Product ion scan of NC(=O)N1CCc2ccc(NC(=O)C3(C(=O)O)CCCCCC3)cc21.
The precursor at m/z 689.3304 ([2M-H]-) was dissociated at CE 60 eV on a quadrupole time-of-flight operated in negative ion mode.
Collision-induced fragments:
- S (>30%): 176.0828, 133.0768
- M (5-30%): 257.1650
